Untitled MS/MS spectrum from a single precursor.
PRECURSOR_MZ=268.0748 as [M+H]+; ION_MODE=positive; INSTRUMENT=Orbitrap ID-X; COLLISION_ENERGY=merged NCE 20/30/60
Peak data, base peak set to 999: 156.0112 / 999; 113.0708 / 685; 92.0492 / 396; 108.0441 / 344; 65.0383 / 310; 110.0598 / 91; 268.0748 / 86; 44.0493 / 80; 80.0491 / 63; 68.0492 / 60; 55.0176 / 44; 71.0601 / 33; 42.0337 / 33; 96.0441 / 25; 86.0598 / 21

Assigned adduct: [M+H]+. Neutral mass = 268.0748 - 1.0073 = 267.0675 Da.
14 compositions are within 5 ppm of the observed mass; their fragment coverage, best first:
C11H13N3O3S -0.9 ppm, 100%
C6H14ClN7OS +2.3 ppm, 100%
C9H7F2N7O -1.8 ppm, 78%
C8H11F2N3O5 +3.2 ppm, 69%
Rather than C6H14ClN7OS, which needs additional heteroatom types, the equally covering C11H13N3O3S is selected (-0.9 ppm, RDBE 7).
Here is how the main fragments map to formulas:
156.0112 C6H6NO2S+, loss of C5H8N2O
113.0708 C5H9N2O+, loss of C6H5NO2S
92.0492 C6H6N+, loss of C5H8N2O3S
80.0491 C5H6N+, loss of C6H8N2O3S
68.0492 C4H6N+, loss of C7H8N2O3S
Fragment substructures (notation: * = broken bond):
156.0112 *S(=O)(=O)c1ccc(N)cc1
113.0708 *Nc1onc(C)c1C
92.0492 *c1ccc(N)cc1
Chemical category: Benzene and substituted derivatives / Benzenesulfonamides
Confirmed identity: sulfisoxazole, C11H13N3O3S, Cc1noc(NS(=O)(=O)c2ccc(N)cc2)c1C
